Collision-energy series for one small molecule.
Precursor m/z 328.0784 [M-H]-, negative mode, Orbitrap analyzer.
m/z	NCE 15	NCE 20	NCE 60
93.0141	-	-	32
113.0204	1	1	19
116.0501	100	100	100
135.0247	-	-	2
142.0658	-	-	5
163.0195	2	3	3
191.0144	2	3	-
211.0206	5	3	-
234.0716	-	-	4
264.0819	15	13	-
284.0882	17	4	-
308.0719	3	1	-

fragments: 284.0882 C17H12F2NO-; 264.0819 C17H11FNO-; 116.0501 C8H6N-; 113.0204 C6H3F2-; 93.0141 C6H2F-
formula: C18H13F2NO3
smiles: O=C(CC(C(=O)O)c1c[nH]c2ccccc12)c1ccc(F)cc1F
name: Mitochonic acid 5
